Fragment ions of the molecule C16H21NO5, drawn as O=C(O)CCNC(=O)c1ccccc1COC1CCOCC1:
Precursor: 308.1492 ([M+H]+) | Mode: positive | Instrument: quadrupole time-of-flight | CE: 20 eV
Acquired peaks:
135.045 | 21 (C8H7O2+); 146.061 | 20 (C9H8NO+); 188.072 | 6 (C11H10NO2+); 206.082 | 100 (C11H12NO3+); 236.093 | 2 (C12H14NO4+)
Collision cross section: 174.9
